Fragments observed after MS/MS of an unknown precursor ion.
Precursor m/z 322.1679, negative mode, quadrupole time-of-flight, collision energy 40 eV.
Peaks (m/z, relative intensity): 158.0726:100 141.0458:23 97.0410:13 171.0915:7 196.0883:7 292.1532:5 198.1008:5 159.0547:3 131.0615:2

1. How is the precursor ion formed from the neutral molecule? [M-H]-
2. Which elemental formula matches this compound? C18H21N5O
3. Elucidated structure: c12ncnc(NC3CCOC3c3nccn3CC)c1cccc2C
